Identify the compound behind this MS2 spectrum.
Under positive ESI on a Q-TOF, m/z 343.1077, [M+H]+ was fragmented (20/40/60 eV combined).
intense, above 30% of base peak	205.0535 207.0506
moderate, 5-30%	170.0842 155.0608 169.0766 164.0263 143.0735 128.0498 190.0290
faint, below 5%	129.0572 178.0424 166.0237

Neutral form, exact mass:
342.0996
Write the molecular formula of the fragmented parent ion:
C16H16ClN6O+
Which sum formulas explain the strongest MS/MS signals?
205.0535 C11H10ClN2+; 170.0842 C11H10N2+; 155.0608 C10H7N2+
State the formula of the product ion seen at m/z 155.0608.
C10H7N2+
What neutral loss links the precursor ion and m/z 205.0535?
C5H6N4O
Neutral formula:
C16H15ClN6O
RDB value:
12
Which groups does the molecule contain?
amide; aniline nitrogen; benzene ring; pyrazole; aryl chloride
Translate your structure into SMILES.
Cn1ccc(C(NC(=O)c2nccnc2N)c2ccc(Cl)cc2)n1
Which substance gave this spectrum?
3-amino-N-[(4-chlorophenyl)(1-methyl-1H-pyrazol-3-yl)methyl]pyrazine-2-carboxamide
